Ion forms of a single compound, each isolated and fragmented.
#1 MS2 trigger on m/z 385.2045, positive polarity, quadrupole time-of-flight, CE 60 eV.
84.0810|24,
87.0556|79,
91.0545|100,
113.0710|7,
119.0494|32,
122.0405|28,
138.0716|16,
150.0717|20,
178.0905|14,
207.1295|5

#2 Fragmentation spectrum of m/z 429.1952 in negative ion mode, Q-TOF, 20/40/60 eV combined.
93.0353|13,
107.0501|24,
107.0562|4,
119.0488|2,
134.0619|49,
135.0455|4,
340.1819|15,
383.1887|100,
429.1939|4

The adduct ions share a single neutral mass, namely 384.1972 from 385.2045 as [M+H]+, 384.1970 from 429.1952 as [M+HCOO]-.
FORMULA: C21H25FN4O2
FRAGMENTS: from the [M+HCOO]- precursor, 383.1887 C21H24FN4O2-; 340.1819 C20H23FN3O-; 107.0501 C7H7O-
SMILES: O=C(NCCN1CCN(c2ccc(F)cc2)CC1)NC1COc2ccccc21
